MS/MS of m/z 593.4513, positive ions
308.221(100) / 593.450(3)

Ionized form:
[2M+Na]+
Neutral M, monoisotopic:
285.2304
Which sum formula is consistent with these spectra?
C16H31NO3
MS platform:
Bruker timsTOF Pro 2
Energy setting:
20/40/60 eV combined
Collision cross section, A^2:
255.6
